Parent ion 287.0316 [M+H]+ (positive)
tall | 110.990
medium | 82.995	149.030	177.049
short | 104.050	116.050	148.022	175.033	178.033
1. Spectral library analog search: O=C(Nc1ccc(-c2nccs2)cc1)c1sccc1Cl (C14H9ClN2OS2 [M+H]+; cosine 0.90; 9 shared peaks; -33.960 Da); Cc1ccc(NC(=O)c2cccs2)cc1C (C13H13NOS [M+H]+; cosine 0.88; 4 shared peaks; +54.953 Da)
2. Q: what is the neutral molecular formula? C14H10N2OS2
3. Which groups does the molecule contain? amide; benzene ring; thiophene; thiazole
4. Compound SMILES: O=C(Nc1ccc(-c2nccs2)cc1)c1cccs1
5. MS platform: Bruker timsTOF Pro 2
6. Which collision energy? 60 eV
